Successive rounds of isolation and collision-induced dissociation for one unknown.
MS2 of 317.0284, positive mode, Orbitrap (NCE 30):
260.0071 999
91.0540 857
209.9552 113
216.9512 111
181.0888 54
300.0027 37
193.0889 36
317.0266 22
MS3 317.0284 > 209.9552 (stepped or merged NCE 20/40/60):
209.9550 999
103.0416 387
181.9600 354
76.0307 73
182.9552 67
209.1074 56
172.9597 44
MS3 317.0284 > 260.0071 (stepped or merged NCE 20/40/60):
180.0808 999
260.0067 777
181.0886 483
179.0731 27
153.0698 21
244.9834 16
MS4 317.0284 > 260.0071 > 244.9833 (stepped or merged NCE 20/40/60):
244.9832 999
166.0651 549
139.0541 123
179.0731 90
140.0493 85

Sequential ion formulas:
C15H14BrN2O+ -(C7H9N)-> C8H5BrNO+
C15H14BrN2O+ -(C2H3NO)-> C13H11BrN+ -(CH3)-> C12H8BrN+
Q: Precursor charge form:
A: [M+H]+
Q: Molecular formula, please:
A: C15H13BrN2O
Q: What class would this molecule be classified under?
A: Organic acids and derivatives > Carboxylic acids and derivatives > Amino acids, peptides, and analogues
Q: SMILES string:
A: c1c(Br)ccc2c1C(c1ccccc1)NCC(=O)N2
